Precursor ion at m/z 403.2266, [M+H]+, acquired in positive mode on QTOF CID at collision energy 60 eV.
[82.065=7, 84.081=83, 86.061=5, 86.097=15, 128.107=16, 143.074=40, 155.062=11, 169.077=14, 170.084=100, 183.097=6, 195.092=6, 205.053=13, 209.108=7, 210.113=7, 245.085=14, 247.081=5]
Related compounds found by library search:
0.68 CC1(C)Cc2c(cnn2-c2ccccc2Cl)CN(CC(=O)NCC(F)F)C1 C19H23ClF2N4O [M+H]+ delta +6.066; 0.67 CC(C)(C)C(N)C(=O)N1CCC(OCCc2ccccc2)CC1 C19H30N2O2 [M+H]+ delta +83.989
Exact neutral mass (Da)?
402.2186
Candidate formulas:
C18H32FN4O3P (-0.7 ppm), C16H35FN2O6S (-1.6 ppm), C22H31ClN4O (+1.7 ppm); 79 CHNOPSFCl formulas within 10 ppm
Which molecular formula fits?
C22H31ClN4O
Assign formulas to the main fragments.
170.084 C11H10N2+; 128.107 C7H14NO+; 84.081 C5H10N+
Which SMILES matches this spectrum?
CN(CC(O)CN1Cc2cnn(-c3ccccc3Cl)c2CC(C)(C)C1)C1CC1
